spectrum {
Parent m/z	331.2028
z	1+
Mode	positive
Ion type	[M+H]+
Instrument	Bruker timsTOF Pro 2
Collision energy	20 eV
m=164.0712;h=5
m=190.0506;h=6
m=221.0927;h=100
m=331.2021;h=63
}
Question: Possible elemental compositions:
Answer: C17H31O4P (-1.4 ppm), C19H26N2O3 (+3.6 ppm), C15H30F3O2P (+6.0 ppm), C16H30N2O3S (-6.6 ppm), C16H27F5O (-8.1 ppm); 26 CHNOPSFCl formulas within 10 ppm
Question: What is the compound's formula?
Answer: C19H26N2O3
Question: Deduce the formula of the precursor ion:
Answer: C19H27N2O3+
Question: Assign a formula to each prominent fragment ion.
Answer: 221.0927 C11H13N2O3+; 190.0506 C10H8NO3+; 164.0712 C9H10NO2+
Question: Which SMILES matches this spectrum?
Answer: CN(C(=O)c1ccc(N2CCOC2=O)cc1)C1CCCCCCC1
